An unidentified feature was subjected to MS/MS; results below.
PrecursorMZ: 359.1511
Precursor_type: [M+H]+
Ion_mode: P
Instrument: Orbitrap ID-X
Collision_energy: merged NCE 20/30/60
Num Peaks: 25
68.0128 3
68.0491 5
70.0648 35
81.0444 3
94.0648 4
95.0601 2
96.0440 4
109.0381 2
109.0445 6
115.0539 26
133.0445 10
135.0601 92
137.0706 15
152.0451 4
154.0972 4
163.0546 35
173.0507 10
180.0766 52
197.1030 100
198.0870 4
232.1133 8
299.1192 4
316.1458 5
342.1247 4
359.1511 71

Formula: C18H19FN4O3
Groups: amide; aniline nitrogen; benzene ring; pyrrolidine; pyrimidine; aryl fluoride
Smiles: O=C(CC=Cc1ccccc1F)NC1CCN(c2cc(=O)[nH]c(=O)[nH]2)C1
Name: N-[(3S)-1-(2,6-dioxo-1,2,3,6-tetrahydropyrimidin-4-yl)pyrrolidin-3-yl]-4-(2-fluorophenyl)but-3-enamide
